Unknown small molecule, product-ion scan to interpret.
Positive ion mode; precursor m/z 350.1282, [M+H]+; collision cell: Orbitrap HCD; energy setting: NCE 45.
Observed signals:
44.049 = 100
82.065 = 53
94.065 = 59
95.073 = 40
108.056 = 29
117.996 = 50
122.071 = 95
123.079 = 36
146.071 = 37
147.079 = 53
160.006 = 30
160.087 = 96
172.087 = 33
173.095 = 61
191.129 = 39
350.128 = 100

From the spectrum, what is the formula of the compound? C15H19N5O3S. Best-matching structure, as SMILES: Cc1noc(C)c1S(=O)(=O)N1CC2CN(c3cnccn3)CC2C1.
